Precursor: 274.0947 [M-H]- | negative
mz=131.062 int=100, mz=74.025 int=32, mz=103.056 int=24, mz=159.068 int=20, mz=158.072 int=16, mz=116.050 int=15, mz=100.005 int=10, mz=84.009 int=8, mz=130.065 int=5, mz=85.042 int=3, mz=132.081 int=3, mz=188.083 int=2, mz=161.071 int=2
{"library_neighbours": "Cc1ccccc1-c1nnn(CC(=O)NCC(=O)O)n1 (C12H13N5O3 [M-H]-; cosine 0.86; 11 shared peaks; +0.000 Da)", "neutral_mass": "275.1018", "formula": "C12H13N5O3", "precursor_ion": "C12H12N5O3-", "smiles": "Cc1ccc(-c2nnn(CC(=O)NCC(=O)O)n2)cc1", "instrument": "Bruker timsTOF Pro 2", "collision_energy": "40 eV", "ccs": "172.1"}
